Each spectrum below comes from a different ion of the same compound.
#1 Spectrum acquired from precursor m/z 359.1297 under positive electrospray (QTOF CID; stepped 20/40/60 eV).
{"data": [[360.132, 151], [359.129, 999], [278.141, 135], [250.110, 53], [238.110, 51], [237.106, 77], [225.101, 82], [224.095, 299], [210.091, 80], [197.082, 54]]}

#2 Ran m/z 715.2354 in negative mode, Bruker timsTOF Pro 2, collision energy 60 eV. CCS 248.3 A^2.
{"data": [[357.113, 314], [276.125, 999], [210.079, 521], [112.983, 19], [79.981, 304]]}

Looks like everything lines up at 358.1224 from 359.1297 as [M+H]+; 358.1213 from 715.2354 as [2M-H]- neutral.
1. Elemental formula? C16H18N6O2S
2. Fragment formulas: from the [2M-H]- precursor, 276.125 C16H14N5-, 210.079 C11H8N5-, 79.981 H2NO2S-
3. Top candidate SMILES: NS(=O)(=O)C1CCN(c2cc(-c3ccccc3)nc3ncnn23)CC1
